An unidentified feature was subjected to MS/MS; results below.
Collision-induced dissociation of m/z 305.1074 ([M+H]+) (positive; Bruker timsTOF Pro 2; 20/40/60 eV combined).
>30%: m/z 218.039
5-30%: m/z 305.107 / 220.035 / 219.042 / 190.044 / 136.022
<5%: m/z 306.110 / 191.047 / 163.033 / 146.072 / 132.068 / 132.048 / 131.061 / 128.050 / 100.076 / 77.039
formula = C14H16N4O2S
smiles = c1cccc(-n2cnc(SCC(=O)N3CCOCC3)n2)c1
